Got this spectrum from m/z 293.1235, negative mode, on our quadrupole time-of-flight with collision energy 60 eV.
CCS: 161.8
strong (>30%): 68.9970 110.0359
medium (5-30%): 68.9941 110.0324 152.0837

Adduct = [M-H]-
Candidate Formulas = C11H17F3N4O2 (+1.4 ppm), C14H19FN4S (-2.3 ppm), C8H19ClN8O2 (-4.0 ppm), C13H26O3S2 (-5.3 ppm), C13H20F2O5 (+9.8 ppm); 25 CHNOPSFCl formulas within 10 ppm
Formula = C11H17F3N4O2
Smiles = O=c1nc(C2CCCN(CCOCC(F)(F)F)C2)[nH][nH]1
